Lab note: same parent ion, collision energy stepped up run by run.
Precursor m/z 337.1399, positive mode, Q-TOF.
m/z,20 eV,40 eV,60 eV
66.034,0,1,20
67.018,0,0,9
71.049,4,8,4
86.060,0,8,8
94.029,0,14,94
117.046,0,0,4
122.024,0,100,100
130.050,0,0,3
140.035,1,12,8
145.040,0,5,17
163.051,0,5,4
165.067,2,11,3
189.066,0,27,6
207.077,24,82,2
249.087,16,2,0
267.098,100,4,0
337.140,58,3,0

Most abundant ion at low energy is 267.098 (C12H15N2O5+); at high energy it is 122.024 (C6H4NO2+).
Adduct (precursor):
[M+H]+
Which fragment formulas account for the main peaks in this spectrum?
267.098 C12H15N2O5+; 249.087 C12H13N2O4+; 207.077 C10H11N2O3+; 189.066 C10H9N2O2+; 165.067 C8H9N2O2+; 145.040 C8H5N2O+; 140.035 C6H6NO3+; 122.024 C6H4NO2+
What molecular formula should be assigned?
C16H20N2O6
Identify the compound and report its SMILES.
c1c(C(=O)N2CCOCC2CC(=O)O)ccnc1OC1CCOC1
